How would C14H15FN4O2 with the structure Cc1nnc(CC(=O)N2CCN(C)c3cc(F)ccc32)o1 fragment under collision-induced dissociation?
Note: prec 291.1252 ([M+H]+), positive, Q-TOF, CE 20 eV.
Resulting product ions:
125.035:56[C5H5N2O2+] 152.075:5[C8H9FN2+] 166.090:12[C9H11FN2+] 167.098:100[C9H12FN2+] 291.126:4[C14H16FN4O2+]
Collision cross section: 160.7
